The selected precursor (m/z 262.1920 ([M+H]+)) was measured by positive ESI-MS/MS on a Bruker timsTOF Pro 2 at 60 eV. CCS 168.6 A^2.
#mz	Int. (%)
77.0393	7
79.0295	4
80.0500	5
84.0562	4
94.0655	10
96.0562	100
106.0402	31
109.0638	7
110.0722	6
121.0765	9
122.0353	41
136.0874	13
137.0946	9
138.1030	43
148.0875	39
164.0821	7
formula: C15H23N3O
smiles: CC(C)(C(=O)Nc1cc2n(n1)CCCC2)C1CCC1
